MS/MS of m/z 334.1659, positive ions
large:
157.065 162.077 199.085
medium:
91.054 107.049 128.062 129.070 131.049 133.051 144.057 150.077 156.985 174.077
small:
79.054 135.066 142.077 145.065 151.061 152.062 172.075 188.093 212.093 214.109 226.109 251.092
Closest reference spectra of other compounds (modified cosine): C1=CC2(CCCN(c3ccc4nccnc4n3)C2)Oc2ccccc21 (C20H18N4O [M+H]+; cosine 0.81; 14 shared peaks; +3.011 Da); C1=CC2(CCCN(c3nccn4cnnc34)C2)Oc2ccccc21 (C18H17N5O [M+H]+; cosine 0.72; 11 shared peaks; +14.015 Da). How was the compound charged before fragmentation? [M+H]+. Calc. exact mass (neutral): 333.1590. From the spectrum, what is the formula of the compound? C19H19N5O. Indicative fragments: 91.054 = benzyl/tropylium. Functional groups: benzene ring; piperidine; pyrazole; pyrimidine. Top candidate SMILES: c1cccc2c1C=CC1(CCCN(c3ncnc4c3cnn4C)C1)O2. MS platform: Orbitrap ID-X. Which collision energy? 60% (normalized).
